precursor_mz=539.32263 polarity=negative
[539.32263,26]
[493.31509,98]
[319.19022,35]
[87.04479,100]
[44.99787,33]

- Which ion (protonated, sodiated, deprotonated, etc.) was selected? [M+HCOO]-
- Neutral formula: C28H46O7
- What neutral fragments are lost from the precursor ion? CH2O2 (formic acid from the adduct) to 493.31509
- Natural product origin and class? Terpenoids; Steroids
- Propose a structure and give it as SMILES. C1(O)CC2C(=O)C=C3C(CCC4(C)C(C(C)(O)C(O)CC(C)(O)C(C)C)CCC34O)C2(C)CC1O
- Which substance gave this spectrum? Panuosterone
- MS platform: Orbitrap ID-X
- CE: NCE 20%
